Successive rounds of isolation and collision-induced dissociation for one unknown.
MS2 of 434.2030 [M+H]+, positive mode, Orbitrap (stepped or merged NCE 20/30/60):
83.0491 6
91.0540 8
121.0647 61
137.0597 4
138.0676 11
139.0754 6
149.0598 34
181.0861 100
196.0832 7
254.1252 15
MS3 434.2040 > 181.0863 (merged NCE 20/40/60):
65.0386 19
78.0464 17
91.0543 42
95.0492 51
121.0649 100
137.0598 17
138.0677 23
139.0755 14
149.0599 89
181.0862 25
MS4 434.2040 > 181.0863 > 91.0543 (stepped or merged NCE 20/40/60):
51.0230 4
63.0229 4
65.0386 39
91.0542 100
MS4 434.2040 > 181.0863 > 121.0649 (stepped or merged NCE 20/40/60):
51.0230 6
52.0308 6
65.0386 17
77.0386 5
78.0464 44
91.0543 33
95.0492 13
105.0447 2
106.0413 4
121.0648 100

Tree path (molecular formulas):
C20H28N5O6+ -(C10H15N5O3)-> C10H13O3+ -(C3H6O3)-> C7H7+
C20H28N5O6+ -(C10H15N5O3)-> C10H13O3+ -(C2H4O2)-> C8H9O+
Top-ranked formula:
C20H27N5O6
Report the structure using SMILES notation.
COCCn1c(NC(CO)c2ccc(OC)c(OC)c2)nc2c1c(=O)n(C)c(=O)n2C
Name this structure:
Sdz mks 492
